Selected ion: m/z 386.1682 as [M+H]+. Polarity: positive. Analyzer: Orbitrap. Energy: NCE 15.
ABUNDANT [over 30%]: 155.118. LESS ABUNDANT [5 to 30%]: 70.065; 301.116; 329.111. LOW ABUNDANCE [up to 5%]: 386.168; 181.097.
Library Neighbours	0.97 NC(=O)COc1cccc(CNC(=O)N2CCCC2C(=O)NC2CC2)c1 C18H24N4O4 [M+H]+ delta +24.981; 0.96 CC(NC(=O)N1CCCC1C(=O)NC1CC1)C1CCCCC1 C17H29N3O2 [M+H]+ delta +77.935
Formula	C18H22F3N3O3
Diagnostic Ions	70.065 = pyrrolinium (proline/pyrrolidine immonium)
Groups	amide; urea; benzene ring; pyrrolidine; trifluoromethyl
Smiles	O=C(NC1CC1)C1CCCN1C(=O)NCCc1ccc(OC(F)(F)F)cc1
